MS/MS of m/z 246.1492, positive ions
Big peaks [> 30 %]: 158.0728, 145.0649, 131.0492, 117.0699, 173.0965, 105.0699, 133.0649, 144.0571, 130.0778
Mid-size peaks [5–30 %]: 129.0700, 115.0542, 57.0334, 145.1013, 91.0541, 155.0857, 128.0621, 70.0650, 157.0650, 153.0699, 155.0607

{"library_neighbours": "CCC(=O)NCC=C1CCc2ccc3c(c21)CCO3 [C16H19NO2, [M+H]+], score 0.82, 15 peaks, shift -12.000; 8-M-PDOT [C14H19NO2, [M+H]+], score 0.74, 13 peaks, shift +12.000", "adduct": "[M+H]+", "formula": "C15H19NO2", "fragments": "173.0965 C12H13O+, 158.0728 C11H10O+, 145.0649 C10H9O+, 131.0492 C9H7O+, 117.0699 C9H9+", "class": "Organoheterocyclic compounds > Coumarans", "groups": "amide; benzene ring", "name": "Tasimelteon", "smiles": "CCC(=O)NCC1CC1c1cccc2c1CCO2", "instrument": "Orbitrap ID-X", "collision_energy": "NCE 60%"}
